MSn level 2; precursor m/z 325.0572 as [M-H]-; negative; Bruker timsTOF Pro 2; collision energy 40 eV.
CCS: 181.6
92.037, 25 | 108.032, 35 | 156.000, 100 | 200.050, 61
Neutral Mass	326.0660
Formula	C10H13F3N4O3S
Fragments	200.050 C7H10N3O2S-
Groups	sulfonamide, urea, pyridine, trifluoromethyl
Smiles	CN(C)S(=O)(=O)c1ccc(NC(=O)NCC(F)(F)F)nc1
